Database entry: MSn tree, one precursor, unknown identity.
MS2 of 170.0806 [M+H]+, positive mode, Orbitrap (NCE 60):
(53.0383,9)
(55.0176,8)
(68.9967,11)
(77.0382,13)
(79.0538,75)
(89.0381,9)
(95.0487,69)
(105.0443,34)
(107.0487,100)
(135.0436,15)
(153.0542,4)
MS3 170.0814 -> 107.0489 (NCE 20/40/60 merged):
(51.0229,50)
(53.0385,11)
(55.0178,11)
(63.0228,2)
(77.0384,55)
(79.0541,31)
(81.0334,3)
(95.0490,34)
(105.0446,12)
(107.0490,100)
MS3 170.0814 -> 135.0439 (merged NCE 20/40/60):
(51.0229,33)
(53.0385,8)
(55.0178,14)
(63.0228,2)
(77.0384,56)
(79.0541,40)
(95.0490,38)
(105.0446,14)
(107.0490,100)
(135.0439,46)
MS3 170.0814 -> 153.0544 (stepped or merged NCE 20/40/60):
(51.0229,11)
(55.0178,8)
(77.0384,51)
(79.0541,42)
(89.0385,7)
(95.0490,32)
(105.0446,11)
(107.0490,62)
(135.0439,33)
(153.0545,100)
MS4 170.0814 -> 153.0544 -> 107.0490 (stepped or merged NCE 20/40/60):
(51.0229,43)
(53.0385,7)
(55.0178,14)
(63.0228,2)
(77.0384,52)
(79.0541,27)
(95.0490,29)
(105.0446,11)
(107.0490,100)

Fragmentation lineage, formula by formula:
C8H12NO3+ -(CH5NO2)-> C7H7O+
C8H12NO3+ -(H5NO)-> C8H7O2+
C8H12NO3+ -(H3N)-> C8H9O3+ -(CH2O2)-> C7H7O+
Question: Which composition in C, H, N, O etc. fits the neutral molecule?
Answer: C8H11NO3
Question: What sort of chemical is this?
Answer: Benzenoids > Phenols
Question: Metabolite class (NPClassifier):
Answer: Alkaloids > Tyrosine alkaloids > Phenylethylamines
Question: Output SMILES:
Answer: NCCc1cc(O)c(O)c(O)c1
Question: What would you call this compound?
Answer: 5-Hydroxydopamine
